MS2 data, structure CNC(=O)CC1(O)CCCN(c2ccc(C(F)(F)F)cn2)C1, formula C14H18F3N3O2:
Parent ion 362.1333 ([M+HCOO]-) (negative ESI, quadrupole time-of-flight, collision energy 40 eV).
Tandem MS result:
203.0634 : 0.355
223.0693 : 1.000
243.0757 : 0.767
CCS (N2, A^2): 178.5
